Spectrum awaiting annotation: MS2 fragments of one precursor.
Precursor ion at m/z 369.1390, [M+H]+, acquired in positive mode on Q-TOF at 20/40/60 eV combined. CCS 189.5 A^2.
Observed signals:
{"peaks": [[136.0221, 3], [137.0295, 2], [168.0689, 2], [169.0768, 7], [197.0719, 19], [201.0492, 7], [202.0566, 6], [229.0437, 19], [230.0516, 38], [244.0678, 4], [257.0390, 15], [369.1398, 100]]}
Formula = C19H20N4O2S
Smiles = CCN(CC(C)C#N)C(=O)c1sc2nc(-c3ccco3)nc(C)c2c1C
